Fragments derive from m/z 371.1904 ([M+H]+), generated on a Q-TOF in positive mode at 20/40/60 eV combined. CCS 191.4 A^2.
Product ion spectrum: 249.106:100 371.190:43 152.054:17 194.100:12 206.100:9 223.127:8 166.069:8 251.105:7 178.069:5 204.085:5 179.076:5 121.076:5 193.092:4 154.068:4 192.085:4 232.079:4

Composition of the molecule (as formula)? C20H26N4OS. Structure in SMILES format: CNc1ccc(NC(=O)N2CCCC(c3nc4c(s3)CCCC4)C2)cc1. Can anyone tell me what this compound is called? N-[4-(methylamino)phenyl]-3-(4,5,6,7-tetrahydro-1,3-benzothiazol-2-yl)piperidine-1-carboxamide.
